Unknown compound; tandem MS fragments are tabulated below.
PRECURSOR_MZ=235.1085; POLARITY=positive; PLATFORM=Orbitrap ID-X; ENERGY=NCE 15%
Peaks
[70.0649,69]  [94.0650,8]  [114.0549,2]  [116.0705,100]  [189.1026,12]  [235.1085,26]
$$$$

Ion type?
[M+H]+
What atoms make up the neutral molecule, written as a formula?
C12H14N2O3
Best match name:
1-(Phenylcarbamoyl)proline
Resolved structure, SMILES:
O=C(O)C1CCCN1C(=O)Nc1ccccc1
